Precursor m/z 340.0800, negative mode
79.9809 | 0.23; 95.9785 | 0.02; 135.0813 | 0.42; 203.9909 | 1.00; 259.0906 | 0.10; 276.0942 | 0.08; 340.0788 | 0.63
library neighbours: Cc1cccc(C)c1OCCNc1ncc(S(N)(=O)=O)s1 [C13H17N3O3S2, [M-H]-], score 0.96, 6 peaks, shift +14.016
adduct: [M-H]-
formula: C14H19N3O3S2
smiles: CC(C)c1ccccc1OCCNc1ncc(S(N)(=O)=O)s1
instrument: Bruker timsTOF Pro 2
collision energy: 20 eV
ccs: 186.3
